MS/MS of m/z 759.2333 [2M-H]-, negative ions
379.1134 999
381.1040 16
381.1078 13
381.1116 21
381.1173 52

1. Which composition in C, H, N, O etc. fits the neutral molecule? C18H21FN2O4S
2. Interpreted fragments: 379.1134 C18H20FN2O4S-
3. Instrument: Bruker timsTOF Pro 2
4. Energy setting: 20 eV
